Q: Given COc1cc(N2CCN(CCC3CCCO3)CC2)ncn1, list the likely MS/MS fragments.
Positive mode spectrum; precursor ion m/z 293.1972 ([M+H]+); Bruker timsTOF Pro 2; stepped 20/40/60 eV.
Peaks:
#m/z,intensidad
81.0704,5
96.0450,3
109.0768,9
111.0561,53
137.0717,12
142.1232,6
152.0827,89
178.0982,24
180.1122,3
207.1243,5
209.1401,7
293.1976,100
